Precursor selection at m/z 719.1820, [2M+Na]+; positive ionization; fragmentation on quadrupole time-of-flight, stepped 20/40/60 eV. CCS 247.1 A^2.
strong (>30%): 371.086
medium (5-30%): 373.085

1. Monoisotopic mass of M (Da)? 348.0955
2. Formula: C14H18F2N2O4S
